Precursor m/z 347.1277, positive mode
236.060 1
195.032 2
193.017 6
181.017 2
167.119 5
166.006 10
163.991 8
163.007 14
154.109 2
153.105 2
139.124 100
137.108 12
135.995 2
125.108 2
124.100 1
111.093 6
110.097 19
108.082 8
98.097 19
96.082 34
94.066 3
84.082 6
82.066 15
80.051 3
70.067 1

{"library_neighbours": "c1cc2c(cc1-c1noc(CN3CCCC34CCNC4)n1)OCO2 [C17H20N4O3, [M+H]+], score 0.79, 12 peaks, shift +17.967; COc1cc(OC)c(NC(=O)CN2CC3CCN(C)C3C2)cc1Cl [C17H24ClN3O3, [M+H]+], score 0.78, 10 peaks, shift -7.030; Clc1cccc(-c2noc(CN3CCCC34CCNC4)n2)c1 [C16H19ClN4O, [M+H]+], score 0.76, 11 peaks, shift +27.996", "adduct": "[M+H]+", "candidate_formulas": "C17H19ClN4O2 (+2.2 ppm), C13H12F2N10 (-3.0 ppm), C17H18F4O3 (+3.5 ppm), C12H25ClFN2O4P (-5.9 ppm), C13H23N4O3PS (-7.0 ppm); 87 CHNOPSFCl formulas within 10 ppm", "formula": "C17H19ClN4O2", "precursor_ion": "C17H20ClN4O2+", "fragments": "139.124 C8H15N2+, 110.097 C7H12N+, 96.082 C6H10N+", "smiles": "c1cc(Cl)cc2c(=O)[nH]c(CN3CC(=O)N4CCCCC4C3)nc12", "instrument": "Bruker timsTOF Pro 2", "collision_energy": "60 eV", "ccs": "184.2"}
